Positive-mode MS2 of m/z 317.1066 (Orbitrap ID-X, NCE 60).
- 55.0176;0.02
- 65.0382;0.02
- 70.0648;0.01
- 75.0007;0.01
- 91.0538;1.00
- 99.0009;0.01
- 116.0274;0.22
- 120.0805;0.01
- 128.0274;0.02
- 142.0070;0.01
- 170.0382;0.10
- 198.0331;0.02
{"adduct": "[M+H]+", "formula": "C15H16N4O2S", "smiles": "Cc1nnc(NC(=O)C2CC(=O)N(Cc3ccccc3)C2)s1"}
